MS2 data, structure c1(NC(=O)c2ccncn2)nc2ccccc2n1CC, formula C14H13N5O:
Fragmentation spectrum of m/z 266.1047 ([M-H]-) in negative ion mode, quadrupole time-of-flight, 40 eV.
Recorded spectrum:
m/z & I(rel) & label \\
158.0355 & 100 & C8H4N3O- \\
79.0308 & 14 & C4H3N2- \\
132.0562 & 10 & C7H6N3- \\
210.0781 & 6 & C11H8N5- \\
266.1029 & 4 & C14H12N5O- \\
238.0724 & 4 & C12H8N5O- \\
183.0667 & 3 &  \\
Collision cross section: 162.8
